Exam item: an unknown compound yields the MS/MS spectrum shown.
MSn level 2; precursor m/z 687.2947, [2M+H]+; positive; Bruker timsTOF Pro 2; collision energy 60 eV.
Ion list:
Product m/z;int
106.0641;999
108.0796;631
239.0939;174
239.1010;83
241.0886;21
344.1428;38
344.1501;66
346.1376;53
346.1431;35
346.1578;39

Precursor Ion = C38H45Cl2N6O2+
Formula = C19H22ClN3O
Rdbe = 10
Smiles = Cc1ncccc1CN1CCCN(C(=O)c2ccccc2Cl)CC1
